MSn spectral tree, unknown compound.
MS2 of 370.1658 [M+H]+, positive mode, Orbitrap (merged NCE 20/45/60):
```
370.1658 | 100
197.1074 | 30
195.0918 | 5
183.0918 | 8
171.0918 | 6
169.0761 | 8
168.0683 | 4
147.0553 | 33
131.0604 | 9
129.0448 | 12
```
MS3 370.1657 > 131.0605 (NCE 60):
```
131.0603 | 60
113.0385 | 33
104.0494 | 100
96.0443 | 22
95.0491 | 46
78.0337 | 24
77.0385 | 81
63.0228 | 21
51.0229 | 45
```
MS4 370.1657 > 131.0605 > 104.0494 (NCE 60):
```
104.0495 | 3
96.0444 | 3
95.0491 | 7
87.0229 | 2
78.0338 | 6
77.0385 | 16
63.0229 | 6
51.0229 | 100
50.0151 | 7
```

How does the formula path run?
C22H20N5O+ -(C14H13N3O)-> C8H7N2+ -(CHN)-> C7H6N+
formula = C22H19N5O
name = 2-[1-(quinoxaline-2-carbonyl)piperidin-4-yl]-1,8-naphthyridine
smiles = O=C(c1cnc2ccccc2n1)N1CCC(c2ccc3cccnc3n2)CC1
